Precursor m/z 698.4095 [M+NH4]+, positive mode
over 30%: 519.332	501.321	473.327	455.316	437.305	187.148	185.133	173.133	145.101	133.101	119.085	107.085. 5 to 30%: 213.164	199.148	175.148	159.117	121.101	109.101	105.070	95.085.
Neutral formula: C36H56O12. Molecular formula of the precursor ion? C36H60NO12+. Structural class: Lipids and lipid-like molecules > Prenol lipids > Terpene glycosides. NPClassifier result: Terpenoids > Triterpenoids. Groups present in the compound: carboxylic acid, ester, alcohol, glycoside. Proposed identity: Suavissimoside R1. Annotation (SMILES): C1(O)C(O)CC2(C)C(CCC3(C)C2CC=C2C4C(C(=O)OC5OC(CO)C(O)C(O)C5O)(CCC(C)C4(C)O)CCC23C)C1(C)C(=O)O. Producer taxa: Rubus rigidus, Rubus ellipticus, Rubus coreanus, Rubus chingii. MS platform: Orbitrap ID-X, MSn scans merged into one pseudo-MS2. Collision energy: NCE 15/20/40/60 merged.
